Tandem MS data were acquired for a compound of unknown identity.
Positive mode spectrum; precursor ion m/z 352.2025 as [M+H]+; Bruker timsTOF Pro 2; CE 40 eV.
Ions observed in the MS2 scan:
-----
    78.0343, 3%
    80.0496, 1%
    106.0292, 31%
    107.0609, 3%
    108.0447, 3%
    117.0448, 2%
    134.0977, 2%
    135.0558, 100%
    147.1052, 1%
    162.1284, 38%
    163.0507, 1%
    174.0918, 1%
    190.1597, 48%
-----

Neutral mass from [M+H]+: 352.2025 - 1.0073 = 351.1952 Da.
Neutral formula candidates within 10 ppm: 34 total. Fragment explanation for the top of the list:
C21H25N3O2 +1.6 ppm, 99%
C18H26FN3O3 -1.7 ppm, 99%
C14H22FN9O +5.9 ppm, 98%
C18H29N3O2S -8.0 ppm, 99%
Tie-break: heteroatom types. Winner C21H25N3O2 (+1.6 ppm, RDBE 11); runner-up C18H26FN3O3 needs more element kinds.
My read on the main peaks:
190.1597 C13H20N+, loss of C8H6N2O2
162.1284 C11H16N+, loss of C10H10N2O2
135.0558 C7H7N2O+, loss of C14H19NO
107.0609 C6H7N2+, loss of C15H19NO2
106.0292 C6H4NO+, loss of C15H22N2O
Pretty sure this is N-[2-(6-tert-butyl-1,2,3,4-tetrahydroquinolin-1-yl)-2-oxoethyl]pyridine-3-carboxamide, C21H25N3O2, SMILES CC(C)(C)c1ccc2c(c1)CCCN2C(=O)CNC(=O)c1cccnc1.
